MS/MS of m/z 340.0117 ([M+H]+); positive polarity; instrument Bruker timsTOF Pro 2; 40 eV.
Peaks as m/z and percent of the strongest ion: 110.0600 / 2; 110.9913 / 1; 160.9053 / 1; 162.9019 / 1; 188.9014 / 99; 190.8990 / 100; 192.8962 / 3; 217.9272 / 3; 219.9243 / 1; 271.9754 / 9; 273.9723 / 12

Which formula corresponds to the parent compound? C13H14BrN3OS
Functional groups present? amide; piperidine; thiophene; imidazole; aryl bromide
Suggested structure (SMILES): O=C(c1csc(Br)c1)N1CCCC(n2ccnc2)C1
